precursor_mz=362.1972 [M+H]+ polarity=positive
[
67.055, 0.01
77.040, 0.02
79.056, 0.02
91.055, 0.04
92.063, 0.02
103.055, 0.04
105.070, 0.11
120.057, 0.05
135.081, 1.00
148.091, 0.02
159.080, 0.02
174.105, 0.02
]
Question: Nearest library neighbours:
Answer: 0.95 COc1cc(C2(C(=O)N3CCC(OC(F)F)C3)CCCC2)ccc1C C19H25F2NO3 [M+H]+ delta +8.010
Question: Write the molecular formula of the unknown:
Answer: C20H27NO5
Question: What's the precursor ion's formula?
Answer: C20H28NO5+
Question: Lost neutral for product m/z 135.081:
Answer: C11H17NO4
Question: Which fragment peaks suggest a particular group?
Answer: 77.040 = phenyl
Question: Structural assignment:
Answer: O=C(O)CC1CN(C(=O)C2(c3ccc(C)c(OC)c3)CCCC2)CCO1
Question: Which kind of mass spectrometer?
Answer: Bruker timsTOF Pro 2
Question: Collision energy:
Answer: 60 eV
Question: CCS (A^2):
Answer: 183.4
